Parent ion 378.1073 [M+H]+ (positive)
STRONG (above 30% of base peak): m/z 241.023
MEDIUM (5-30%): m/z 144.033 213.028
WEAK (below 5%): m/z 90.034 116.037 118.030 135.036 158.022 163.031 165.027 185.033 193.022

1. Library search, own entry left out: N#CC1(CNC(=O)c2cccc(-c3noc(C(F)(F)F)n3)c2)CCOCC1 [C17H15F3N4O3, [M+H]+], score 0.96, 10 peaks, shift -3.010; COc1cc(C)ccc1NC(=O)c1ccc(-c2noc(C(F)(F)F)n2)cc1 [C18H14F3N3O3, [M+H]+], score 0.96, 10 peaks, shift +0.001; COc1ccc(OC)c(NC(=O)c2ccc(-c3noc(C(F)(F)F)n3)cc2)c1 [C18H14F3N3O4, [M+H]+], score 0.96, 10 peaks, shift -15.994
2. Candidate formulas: C15H24ClN3O2S2 (+0.5 ppm), C18H14F3N3O3 (+3.4 ppm), C10H18F3N5O5S (+5.2 ppm), C13H12F5N7O (-6.2 ppm); 130 CHNOPSFCl formulas within 10 ppm
3. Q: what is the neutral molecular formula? C18H14F3N3O3
4. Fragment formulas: 241.023 C10H4F3N2O2+, 213.028 C9H4F3N2O+
5. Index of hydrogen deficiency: 12
6. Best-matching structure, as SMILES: COc1ccc(C)cc1NC(=O)c1ccc(-c2noc(C(F)(F)F)n2)cc1
7. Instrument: Bruker timsTOF Pro 2
8. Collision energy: 40 eV
9. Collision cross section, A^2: 187.9
